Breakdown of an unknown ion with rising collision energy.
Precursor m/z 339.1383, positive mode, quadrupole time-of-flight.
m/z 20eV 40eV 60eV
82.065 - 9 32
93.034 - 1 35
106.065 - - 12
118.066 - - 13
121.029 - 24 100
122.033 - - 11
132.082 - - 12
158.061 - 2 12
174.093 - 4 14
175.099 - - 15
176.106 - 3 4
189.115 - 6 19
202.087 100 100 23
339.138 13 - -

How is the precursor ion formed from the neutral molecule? [M+H]+. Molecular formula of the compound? C16H22N2O4S. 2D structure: CCS(=O)(=O)CCNC(=O)c1ccc(N2CCCCC2=O)cc1.
